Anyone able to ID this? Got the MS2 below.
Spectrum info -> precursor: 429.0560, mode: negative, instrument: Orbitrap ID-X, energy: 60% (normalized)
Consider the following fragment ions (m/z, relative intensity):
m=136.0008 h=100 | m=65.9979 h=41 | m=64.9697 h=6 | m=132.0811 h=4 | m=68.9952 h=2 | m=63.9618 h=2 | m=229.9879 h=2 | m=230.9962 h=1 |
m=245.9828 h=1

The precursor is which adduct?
[M-H]-
Neutral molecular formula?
C18H17F3N2O3S2
SMILES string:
C(C)(CNS(=O)(=O)c1cc(-c2cc(C(F)(F)F)on2)sc1C)c1ccccc1
